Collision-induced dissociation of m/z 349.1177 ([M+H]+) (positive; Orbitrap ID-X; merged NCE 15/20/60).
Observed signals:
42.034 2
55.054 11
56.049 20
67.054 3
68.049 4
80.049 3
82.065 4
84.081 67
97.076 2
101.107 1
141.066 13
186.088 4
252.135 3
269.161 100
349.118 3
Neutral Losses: O3S (sulfur trioxide) to 269.161
Formula: C12H20N4O6S
Rdbe: 5
Name: Relebactam
Smiles: O=C(NC1CCNCC1)C1CCC2CN1C(=O)N2OS(=O)(=O)O
